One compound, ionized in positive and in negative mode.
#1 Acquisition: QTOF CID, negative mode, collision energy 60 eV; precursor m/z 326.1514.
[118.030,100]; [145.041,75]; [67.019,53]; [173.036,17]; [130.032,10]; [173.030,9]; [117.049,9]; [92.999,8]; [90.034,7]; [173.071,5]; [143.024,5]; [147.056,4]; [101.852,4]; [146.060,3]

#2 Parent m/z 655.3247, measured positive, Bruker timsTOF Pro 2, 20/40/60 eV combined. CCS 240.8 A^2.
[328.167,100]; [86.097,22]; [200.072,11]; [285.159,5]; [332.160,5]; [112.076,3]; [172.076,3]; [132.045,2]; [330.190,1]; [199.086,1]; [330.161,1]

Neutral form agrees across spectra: 327.1587 from 326.1514 as [M-H]-, 327.1587 from 655.3247 as [2M+H]+.
FORMULA: C18H21N3O3
FRAGMENTS: from the [M-H]- precursor, 173.036 C9H5N2O2-, 145.041 C8H5N2O-, 118.030 C7H4NO-, 92.999 C5HO2-, 67.019 C4H3O-
SMILES: CC1CCN(C(=O)NCc2cccc(NC(=O)c3ccco3)c2)C1
